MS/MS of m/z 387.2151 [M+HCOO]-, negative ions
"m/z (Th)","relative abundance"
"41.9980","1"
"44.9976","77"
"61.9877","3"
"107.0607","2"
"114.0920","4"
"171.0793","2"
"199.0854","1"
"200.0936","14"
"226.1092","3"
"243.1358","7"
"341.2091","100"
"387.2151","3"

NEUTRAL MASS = 342.2168
FORMULA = C18H26N6O
GROUPS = amide; pyridine
SMILES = CCC(CC)C(=O)NCCNc1ccc(Nc2cccc(C)n2)nn1
INSTRUMENT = Orbitrap ID-X, MSn scans merged into one pseudo-MS2
COLLISION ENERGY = stepped or merged NCE 15/20/40/60
